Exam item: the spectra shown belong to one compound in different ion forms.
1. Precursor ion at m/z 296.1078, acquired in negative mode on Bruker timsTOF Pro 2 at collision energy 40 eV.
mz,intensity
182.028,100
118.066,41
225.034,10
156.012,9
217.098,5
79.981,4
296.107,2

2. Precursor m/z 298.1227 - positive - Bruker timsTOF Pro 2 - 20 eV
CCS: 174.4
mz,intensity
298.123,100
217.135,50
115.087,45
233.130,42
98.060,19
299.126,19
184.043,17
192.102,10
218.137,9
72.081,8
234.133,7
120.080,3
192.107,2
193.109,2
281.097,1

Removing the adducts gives 297.1151 from 296.1078 as [M-H]-, 297.1154 from 298.1227 as [M+H]+.
Identify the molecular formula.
C13H19N3O3S
Main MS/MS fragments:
from the [M-H]- precursor, 225.034 C9H9N2O3S-, 182.028 C8H8NO2S-, 156.012 C6H6NO2S-, 118.066 C8H8N-, 79.981 H2NO2S-
Compound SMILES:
CC(NC(=O)N1CCCC1)c1ccc(S(N)(=O)=O)cc1
What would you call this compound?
N-[1-(4-sulfamoylphenyl)ethyl]pyrrolidine-1-carboxamide
